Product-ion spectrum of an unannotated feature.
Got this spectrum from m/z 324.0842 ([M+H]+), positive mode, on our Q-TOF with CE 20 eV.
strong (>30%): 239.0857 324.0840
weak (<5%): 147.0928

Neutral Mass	323.0762
Fragments	239.0857 C11H15N2O2S+
Formula	C14H17N3O2S2
Rdbe	8
Smiles	CS(=O)(=O)N1CCN(Cc2nccs2)Cc2ccccc21
